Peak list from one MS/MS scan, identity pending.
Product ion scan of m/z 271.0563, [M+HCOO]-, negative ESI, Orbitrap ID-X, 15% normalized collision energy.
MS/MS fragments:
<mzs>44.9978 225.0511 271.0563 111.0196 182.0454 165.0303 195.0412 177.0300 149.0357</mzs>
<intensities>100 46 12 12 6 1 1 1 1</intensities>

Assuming [M+HCOO]-, subtracting the adduct gives 271.0563 - 44.9982 = 226.0581 Da for the neutral.
With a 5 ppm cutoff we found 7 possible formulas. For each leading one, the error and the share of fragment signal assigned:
C10H11FN2OS +2.1 ppm, 68%
C7H12F2N2O2S -2.9 ppm, 94%
C9H10N2O5 -3.9 ppm, 99%
C5H6F4N6 -4.0 ppm, 94%
Unlike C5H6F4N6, C9H10N2O5 can explain m/z 182.0454, namely as C8H8NO4-.
Assigned: C9H10N2O5; ppm error -3.9; rings + double bonds 6.
Here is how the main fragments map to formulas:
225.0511 C9H9N2O5-, loss of formic acid from the adduct (CH2O2)
182.0454 C8H8NO4-, loss of C2H3NO3
111.0196 C4H3N2O2-, loss of C6H8O5
Cleaved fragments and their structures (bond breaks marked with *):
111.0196 *Oc1nc(=O)ccn1*
Is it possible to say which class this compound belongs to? Pyrimidines and pyrimidine derivatives
The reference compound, O=c1ccn2c(n1)OC1C(O)C(CO)OC12, has the formula C9H10N2O5.
